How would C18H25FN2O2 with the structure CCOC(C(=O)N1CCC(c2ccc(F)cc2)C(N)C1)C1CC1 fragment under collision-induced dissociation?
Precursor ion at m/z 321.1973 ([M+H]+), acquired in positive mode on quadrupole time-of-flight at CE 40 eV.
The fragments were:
major, >30%: m/z 109.045
moderate, 5-30%: m/z 110.061 135.061 149.077 164.088 176.088 178.066 178.104
Ion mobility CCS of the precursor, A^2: 178.3
